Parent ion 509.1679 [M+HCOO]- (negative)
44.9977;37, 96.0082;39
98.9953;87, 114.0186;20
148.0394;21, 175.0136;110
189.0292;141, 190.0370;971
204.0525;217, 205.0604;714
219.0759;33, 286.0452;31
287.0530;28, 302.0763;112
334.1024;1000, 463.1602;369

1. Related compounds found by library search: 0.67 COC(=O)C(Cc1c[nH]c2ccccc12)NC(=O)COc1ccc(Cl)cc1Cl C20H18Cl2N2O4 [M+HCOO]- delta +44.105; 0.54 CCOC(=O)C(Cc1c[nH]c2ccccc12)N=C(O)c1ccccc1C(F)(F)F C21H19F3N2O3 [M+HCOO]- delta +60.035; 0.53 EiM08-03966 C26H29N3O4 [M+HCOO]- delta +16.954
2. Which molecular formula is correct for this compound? C24H24N4O6
3. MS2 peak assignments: 463.1602 C24H23N4O6-; 44.9977 CHO2-
4. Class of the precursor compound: Carboxylic acids and derivatives
5. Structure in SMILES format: COC(=O)C(Cc1c[nH]c2ccccc12)NC(=O)Cn1cnc2cc(OC)c(OC)cc2c1=O
6. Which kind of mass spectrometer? Orbitrap ID-X
7. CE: merged NCE 15/20/60
